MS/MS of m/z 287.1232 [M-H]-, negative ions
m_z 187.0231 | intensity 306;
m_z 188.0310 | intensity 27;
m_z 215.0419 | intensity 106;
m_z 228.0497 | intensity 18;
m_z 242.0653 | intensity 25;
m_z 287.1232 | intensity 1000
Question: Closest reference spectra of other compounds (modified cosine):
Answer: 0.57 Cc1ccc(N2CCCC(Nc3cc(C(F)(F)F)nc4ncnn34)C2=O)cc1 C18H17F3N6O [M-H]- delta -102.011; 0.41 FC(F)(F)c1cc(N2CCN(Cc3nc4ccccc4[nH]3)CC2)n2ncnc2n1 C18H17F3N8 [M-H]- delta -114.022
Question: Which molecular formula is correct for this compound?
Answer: C11H15F3N6
Question: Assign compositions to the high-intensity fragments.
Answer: 215.0419 C7H4F3N5-, 187.0231 C6H2F3N4-
Question: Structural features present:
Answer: tertiary amine; trifluoromethyl
Question: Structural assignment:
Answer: CCN(C)CCNc1ccc2nnc(C(F)(F)F)n2n1
Question: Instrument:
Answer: Orbitrap ID-X
Question: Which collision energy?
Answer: 20% (normalized)
